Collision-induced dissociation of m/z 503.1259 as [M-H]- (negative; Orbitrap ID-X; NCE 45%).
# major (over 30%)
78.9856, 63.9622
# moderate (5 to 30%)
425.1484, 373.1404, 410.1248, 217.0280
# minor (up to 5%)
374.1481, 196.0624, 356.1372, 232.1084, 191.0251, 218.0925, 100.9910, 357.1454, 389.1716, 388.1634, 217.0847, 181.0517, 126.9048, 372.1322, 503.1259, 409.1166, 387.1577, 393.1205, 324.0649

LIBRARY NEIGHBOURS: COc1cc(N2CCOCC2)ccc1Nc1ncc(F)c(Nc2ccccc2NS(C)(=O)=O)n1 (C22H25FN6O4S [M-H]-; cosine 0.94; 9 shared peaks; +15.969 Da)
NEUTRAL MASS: 504.1347
FORMULA: C22H25ClN6O4S
FRAGMENTS: 425.1484 C21H22ClN6O2-; 196.0624 C10H6N5-; 78.9856 CH3O2S-; 63.9622 O2S-
SMILES: COc1cc(N2CCOCC2)ccc1Nc1ncc(Cl)c(Nc2ccccc2NS(C)(=O)=O)n1
